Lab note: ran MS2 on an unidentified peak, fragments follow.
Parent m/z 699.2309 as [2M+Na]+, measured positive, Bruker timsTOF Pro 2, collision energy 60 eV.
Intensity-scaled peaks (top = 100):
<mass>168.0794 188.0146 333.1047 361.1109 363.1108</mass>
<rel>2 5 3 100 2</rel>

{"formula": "C18H18N4OS", "smiles": "c1ccc(Cn2cc(C(=O)N3CCCc4ccccc4C3)nn2)s1"}
